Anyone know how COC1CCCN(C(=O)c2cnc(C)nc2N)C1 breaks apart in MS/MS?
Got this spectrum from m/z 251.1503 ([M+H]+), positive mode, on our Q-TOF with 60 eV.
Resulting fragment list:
(68.014,1.00) | (80.014,0.03) | (81.045,0.04) | (82.066,0.03) | (84.082,0.22) | (95.025,0.40) | (97.041,0.06) | (108.057,0.03) | (118.040,0.02) | (136.052,0.03) | (138.067,0.03)
CCS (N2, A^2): 157.6
